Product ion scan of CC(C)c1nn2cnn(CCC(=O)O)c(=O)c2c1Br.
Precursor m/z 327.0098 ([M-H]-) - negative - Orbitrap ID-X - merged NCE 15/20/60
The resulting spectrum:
ProductMz;RA;ion
78.9182;7;Br-
196.9582;6;
211.9818;96;
254.9887;100;C8H8BrN4O-
327.0099;5;C11H12BrN4O3-
